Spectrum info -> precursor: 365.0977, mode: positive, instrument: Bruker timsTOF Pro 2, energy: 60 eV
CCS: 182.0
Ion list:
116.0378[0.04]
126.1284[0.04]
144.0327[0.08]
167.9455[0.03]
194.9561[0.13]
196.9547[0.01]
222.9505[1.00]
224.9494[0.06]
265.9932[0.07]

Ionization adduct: [M+H]+. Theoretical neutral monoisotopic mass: 364.0899. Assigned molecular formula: C16H21BrN4O. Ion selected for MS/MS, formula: C16H22BrN4O+. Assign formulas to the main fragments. 222.9505 C8H4BrN2O+; 194.9561 C7H4BrN2+; 144.0327 C8H4N2O+. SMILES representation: CC1CCCN(CCNC(=O)c2c[nH]c3ncc(Br)cc23)C1.
